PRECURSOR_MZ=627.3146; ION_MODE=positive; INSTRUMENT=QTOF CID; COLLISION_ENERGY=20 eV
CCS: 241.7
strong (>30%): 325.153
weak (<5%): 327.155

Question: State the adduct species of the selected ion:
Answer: [2M+Na]+
Question: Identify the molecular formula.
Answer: C17H22N2O3
Question: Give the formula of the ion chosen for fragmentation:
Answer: C34H44N4NaO6+
